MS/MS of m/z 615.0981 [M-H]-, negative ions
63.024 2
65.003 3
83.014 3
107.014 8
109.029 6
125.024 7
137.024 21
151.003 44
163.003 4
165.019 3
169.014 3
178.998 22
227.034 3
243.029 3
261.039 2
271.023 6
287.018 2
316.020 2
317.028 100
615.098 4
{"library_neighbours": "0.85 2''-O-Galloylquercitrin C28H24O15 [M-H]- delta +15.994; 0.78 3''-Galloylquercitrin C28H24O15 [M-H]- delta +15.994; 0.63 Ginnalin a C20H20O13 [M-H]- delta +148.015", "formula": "C28H24O16", "fragments": "317.028 C15H9O8-; 178.998 C8H3O5-; 151.003 C7H3O4-", "np_class": "Shikimates and Phenylpropanoids / Flavonoids", "name": "Gallomyricitrin", "smiles": "O(c1c(-c2cc(O)c(O)c(O)c2)oc2cc(O)cc(O)c2c1=O)C1OC(C)C(O)C(O)C1OC(=O)c1cc(O)c(O)c(O)c1", "reported_from": "Phedimus selskianus, Morella rubra", "instrument": "Orbitrap ID-X", "collision_energy": "NCE 20/30/60 merged"}
